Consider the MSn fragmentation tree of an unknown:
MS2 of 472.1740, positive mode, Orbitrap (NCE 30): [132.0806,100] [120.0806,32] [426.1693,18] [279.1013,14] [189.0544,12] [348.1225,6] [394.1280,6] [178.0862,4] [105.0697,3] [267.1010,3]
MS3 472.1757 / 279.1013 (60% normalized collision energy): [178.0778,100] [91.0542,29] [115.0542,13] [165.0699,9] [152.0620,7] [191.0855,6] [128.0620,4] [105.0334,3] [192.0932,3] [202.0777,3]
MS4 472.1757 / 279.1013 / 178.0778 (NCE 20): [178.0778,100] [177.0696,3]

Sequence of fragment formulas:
C28H26NO6+, minus C10H11NO3 gives C18H15O3+
Question: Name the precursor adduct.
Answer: [M+H]+
Question: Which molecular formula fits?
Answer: C28H25NO6
Question: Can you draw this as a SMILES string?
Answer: Cc1c(Cc2ccccc2)c(=O)oc2cc(OCC(=O)NC(Cc3ccccc3)C(=O)O)ccc12
